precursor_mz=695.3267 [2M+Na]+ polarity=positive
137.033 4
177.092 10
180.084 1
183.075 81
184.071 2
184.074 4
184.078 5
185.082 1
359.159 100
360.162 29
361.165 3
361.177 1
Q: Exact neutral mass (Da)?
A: 336.1685
Q: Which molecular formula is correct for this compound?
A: C17H24N2O5
Q: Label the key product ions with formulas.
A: 359.159 C17H24N2NaO5+, 183.075 C6H12N2NaO3+, 177.092 C11H13O2+, 137.033 C4H6N2NaO2+
Q: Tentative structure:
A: CCOC(=O)NCCC(=O)NC(C)(C)c1ccc2c(c1)OCCO2
Q: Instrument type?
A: Bruker timsTOF Pro 2
Q: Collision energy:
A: 60 eV
Q: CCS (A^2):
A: 247.0
